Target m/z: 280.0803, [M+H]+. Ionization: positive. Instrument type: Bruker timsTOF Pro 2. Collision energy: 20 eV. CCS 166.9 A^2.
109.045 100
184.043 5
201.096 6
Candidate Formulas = C14H14FNO2S (+0.3 ppm), C6H16ClF2N5OS (-0.7 ppm), C8H14ClN5O4 (-1.5 ppm), C17H13NOS (+4.4 ppm); 31 CHNOPSFCl formulas within 10 ppm
Formula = C14H14FNO2S
Precursor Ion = C14H15FNO2S+
Smiles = O=S(C)(=O)c1cccc(NCc2cccc(F)c2)c1
